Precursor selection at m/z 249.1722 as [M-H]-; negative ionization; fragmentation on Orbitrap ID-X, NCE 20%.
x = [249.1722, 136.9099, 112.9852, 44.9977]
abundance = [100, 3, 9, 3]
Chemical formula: C13H22N4O
